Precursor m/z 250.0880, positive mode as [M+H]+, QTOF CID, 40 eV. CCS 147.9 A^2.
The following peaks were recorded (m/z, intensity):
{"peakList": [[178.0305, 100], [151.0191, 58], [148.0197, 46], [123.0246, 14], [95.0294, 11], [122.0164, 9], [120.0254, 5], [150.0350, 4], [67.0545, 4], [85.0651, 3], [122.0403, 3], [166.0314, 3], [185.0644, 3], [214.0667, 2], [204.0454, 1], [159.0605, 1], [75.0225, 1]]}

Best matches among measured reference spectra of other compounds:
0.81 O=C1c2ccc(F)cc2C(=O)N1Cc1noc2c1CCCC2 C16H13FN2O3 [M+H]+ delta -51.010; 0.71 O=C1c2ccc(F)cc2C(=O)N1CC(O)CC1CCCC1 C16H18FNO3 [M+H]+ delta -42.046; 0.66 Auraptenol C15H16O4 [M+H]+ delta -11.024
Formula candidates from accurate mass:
C6H12FN7OS (-0.3 ppm), C13H12FNO3 (+2.4 ppm), C9H11N7S (+4.3 ppm), C13H15NO2S (-6.5 ppm), C6H9F2N7O2 (+8.6 ppm); 19 CHNOPSFCl formulas within 10 ppm
Give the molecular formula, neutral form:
C13H12FNO3
Assigned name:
5-fluoro-2-[(oxolan-3-yl)methyl]-2,3-dihydro-1H-isoindole-1,3-dione
Structure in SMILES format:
O=C1c2ccc(F)cc2C(=O)N1CC1CCOC1
